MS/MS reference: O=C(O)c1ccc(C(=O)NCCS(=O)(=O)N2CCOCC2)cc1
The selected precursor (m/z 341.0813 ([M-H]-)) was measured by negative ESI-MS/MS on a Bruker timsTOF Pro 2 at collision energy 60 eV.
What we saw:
- 63.9632 [68]
- 64.9711 [60]
- 78.9854 [36]
- 119.0370 [100]
- 120.0122 [30]
- 120.0440 [57]
- 146.0615 [52]
- 150.0232 [100]
CCS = 184.8
